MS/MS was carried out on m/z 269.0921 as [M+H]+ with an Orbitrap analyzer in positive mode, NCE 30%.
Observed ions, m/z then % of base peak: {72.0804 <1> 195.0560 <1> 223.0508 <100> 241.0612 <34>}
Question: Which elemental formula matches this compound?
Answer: C15H12N2O3
Question: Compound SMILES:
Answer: CCOC(=O)c1c[nH]c2c(ccc3cccnc32)c1=O
